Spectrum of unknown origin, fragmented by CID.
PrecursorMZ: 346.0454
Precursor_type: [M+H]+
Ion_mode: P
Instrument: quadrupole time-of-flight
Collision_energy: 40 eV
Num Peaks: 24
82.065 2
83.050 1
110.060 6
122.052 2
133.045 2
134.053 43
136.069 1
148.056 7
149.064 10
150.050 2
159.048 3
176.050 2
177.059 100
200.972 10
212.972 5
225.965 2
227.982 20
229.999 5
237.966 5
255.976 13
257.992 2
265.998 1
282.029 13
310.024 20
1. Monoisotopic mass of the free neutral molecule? 345.0376
2. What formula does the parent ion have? C14H18BrFNO3+
3. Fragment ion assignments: 227.982 C9H8BrFN+; 177.059 C10H8FNO+; 134.053 C9H7F+
4. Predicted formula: C14H17BrFNO3
5. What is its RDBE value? 6
6. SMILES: OC(C(=O)N1CCc2cc(Br)c(F)cc2C1)C(C)(C)O
